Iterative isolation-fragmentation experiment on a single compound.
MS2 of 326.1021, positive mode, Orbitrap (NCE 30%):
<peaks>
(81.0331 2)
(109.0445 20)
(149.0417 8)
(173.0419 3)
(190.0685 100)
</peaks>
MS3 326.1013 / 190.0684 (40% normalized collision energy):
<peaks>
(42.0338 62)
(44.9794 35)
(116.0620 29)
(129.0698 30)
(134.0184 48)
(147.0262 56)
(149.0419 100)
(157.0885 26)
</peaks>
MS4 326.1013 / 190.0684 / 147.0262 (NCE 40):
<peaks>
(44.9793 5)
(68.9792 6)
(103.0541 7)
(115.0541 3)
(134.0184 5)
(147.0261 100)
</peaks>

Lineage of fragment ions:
C19H17FNOS+, minus C8H5FO gives C11H12NS+, minus C2H5N gives C9H7S+
Adduct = [M+H-H2O]+
Formula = C19H18FNO2S
Smiles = CC(O)(CNC(=O)Cc1ccc(F)cc1)c1cc2ccccc2s1
